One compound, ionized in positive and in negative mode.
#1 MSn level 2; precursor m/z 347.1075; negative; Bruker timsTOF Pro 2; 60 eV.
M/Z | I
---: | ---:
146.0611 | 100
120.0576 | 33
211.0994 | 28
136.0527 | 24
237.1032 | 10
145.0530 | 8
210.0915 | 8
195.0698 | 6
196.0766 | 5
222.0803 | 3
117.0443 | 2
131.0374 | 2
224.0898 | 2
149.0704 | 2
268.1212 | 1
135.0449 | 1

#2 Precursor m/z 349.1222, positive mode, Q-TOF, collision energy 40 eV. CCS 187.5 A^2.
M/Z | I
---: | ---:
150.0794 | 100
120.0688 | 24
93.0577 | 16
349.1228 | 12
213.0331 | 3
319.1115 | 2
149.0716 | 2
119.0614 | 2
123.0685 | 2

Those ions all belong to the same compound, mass 348.1148 from 347.1075 as [M-H]-, 348.1149 from 349.1222 as [M+H]+.
Formula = C17H20N2O4S
Fragments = from the [M-H]- precursor, 120.0576 C8H8O-
Smiles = Cc1cc(S(=O)(=O)Nc2cnc3c(c2)COCC3)cc(C)c1OC
Name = 4-methoxy-3,5-dimethyl-N-{5H,7H,8H-pyrano[4,3-b]pyridin-3-yl}benzene-1-sulfonamide
